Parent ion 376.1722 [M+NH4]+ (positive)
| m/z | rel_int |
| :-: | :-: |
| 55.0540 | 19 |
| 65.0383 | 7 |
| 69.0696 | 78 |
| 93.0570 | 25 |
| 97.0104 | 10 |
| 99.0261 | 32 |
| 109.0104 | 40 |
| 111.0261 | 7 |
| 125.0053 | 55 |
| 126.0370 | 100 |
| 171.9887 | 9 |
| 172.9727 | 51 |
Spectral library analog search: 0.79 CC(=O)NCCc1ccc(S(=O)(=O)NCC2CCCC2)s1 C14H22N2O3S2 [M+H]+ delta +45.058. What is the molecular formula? C16H26N2O3S2. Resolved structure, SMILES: CC(=O)NCCc1ccc(S(=O)(=O)NC2CCCCCCC2)s1. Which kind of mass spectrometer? Orbitrap ID-X. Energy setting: NCE 60%.
